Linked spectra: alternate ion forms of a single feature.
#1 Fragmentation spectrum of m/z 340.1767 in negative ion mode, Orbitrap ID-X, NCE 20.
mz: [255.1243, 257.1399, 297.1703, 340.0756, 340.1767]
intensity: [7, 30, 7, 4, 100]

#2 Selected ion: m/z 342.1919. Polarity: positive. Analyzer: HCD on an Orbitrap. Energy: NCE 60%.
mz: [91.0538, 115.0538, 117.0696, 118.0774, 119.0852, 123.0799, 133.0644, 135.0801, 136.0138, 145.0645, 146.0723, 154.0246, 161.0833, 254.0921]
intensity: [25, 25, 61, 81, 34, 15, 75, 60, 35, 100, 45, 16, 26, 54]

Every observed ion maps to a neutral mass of 341.1840 from 340.1767 as [M-H]-; 341.1846 from 342.1919 as [M+H]+.
- Write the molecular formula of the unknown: C18H23N5O2
- Which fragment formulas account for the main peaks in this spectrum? from the [M-H]- precursor, 257.1399 C14H17N4O-, 255.1243 C14H15N4O-
- Resolved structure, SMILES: CNCc1c(C)cc(C(=O)Nc2cn[nH]c2C(=O)NC2CC2)cc1C
